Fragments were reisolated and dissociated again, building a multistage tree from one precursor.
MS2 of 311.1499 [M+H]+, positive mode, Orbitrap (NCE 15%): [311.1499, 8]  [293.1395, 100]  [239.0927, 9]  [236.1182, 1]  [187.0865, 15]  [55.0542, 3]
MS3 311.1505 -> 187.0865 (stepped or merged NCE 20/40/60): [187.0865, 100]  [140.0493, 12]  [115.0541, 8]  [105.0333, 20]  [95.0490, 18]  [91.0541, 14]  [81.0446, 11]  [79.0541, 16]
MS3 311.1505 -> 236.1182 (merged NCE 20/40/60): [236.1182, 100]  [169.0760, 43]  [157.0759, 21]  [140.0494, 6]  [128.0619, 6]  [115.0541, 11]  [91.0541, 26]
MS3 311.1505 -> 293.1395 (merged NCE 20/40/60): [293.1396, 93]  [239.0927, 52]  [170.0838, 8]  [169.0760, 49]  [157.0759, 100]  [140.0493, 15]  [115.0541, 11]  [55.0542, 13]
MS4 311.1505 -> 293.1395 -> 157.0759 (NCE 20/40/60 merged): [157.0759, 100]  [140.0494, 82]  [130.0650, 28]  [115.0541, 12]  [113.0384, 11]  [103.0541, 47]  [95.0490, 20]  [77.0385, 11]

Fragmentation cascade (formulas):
C17H19N4O2+ -(C6H8N2O)-> C11H11N2O+
C17H19N4O2+ -(H2O)-> C17H17N4O+ -(C7H8N2O)-> C10H9N2+
FORMULA	C17H18N4O2
SMILES	OC(c1ccccc1)c1cnn(Cc2nc(CC3CC3)no2)c1
